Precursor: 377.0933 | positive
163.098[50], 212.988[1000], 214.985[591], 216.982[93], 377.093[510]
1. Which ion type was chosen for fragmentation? [M+H]+
2. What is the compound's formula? C18H18Cl2N4O
3. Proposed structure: Clc1cc(Cl)c2c(c1)C=C(CN1CCN(c3cccnn3)CC1)CO2
4. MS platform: Bruker timsTOF Pro 2
5. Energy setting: 20 eV
6. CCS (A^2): 197.3
